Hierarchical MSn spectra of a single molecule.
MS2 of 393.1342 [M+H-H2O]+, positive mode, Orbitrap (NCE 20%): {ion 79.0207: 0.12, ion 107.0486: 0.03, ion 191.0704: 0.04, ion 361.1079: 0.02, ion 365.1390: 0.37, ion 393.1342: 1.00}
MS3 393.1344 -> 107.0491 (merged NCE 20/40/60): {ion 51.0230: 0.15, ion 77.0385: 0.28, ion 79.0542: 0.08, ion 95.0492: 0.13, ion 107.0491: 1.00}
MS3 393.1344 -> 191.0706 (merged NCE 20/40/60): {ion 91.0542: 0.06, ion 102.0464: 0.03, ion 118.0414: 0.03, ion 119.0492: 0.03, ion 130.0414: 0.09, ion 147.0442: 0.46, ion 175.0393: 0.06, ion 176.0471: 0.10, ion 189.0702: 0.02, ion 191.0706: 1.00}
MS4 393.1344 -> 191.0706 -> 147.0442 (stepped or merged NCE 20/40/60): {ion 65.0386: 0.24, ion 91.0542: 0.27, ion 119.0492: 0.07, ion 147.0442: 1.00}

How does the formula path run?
C23H21O6+ -(C16H14O5)-> C7H7O+
C23H21O6+ -(C12H10O3)-> C11H11O3+ -(C2H4O)-> C9H7O2+
{"formula": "C23H22O7", "class": "Rotenoids", "smiles": "COc1cc2c(cc1OC)C1(O)C(=O)c3ccc4c(c3OC1CO2)C1C(O4)C1(C)C", "name": "Sarcolobine"}
